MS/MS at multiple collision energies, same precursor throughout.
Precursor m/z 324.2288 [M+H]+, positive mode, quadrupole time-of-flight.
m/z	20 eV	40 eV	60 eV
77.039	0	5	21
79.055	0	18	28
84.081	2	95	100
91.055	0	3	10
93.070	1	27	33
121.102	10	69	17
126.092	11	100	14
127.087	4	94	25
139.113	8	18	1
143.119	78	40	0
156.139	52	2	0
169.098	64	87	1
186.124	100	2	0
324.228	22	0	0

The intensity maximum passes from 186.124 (C8H16N3O2+) at low energy to 84.081 (C5H10N+) at high energy.
- Neutral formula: C17H29N3O3
- Compound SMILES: CC(=O)N1CCC(NC(=O)NC2(CO)CC3CCC2CC3)CC1
